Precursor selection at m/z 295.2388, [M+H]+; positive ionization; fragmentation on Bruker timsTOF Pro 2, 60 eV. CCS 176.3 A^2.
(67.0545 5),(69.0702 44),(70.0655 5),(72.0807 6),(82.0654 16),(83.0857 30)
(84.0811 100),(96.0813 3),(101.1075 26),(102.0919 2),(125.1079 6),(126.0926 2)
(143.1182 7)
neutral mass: 294.2307
candidate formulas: C10H30N8S (+0.4 ppm), C14H31FN2O3 (-1.2 ppm), C17H30N2O2 (+2.7 ppm); 6 CHNOPSFCl formulas within 10 ppm
formula: C17H30N2O2
fragments: 101.1075 C5H13N2+; 84.0811 C5H10N+; 83.0857 C6H11+; 82.0654 C5H8N+; 69.0702 C5H9+
smiles: N1(C(=O)C2CCC(C(C)C)CC2)CCC(CNC(C)=O)C1
